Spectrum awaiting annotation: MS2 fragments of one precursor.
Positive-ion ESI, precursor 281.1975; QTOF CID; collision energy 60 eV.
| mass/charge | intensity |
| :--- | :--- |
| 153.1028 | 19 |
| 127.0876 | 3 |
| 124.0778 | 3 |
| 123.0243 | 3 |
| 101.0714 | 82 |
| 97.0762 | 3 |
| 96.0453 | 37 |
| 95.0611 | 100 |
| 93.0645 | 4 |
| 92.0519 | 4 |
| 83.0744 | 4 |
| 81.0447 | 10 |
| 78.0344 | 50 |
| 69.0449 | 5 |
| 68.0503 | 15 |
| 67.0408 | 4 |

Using [M+H]+, the arithmetic 281.1975 - 1.0073 gives 280.1902 Da for M.
For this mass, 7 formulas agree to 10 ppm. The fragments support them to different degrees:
C14H24N4O2 +1.1 ppm, 97%
C11H25FN4O3 -3.0 ppm, 27%
C9H25ClN8 +4.1 ppm, 25%
C12H29N2O3P -4.8 ppm, 25%
C12H23F3N4 +9.8 ppm, 9%
Assigned: C14H24N4O2; ppm error +1.1; rings + double bonds 5.
Product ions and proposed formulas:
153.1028 C8H13N2O+, loss of C6H12N2O
101.0714 C4H9N2O+, loss of C10H16N2O
96.0453 C5H6NO+, loss of C9H19N3O
95.0611 C5H7N2+, loss of C9H18N2O2
81.0447 C4H5N2+, loss of C10H20N2O2
78.0344 C5H4N+, loss of C9H21N3O2
68.0503 C4H6N+, loss of C10H19N3O2
Substructures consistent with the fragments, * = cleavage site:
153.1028 *CCN(C)C(=O)NC1CC(*)C1
101.0714 *CCN(C)C(=O)N*
96.0453 *C(=O)NC1CC(*)C1
95.0611 *CCn1cccn1
Correct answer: CC(C)OC1CC(NC(=O)N(C)CCn2cccn2)C1 with formula C14H24N4O2
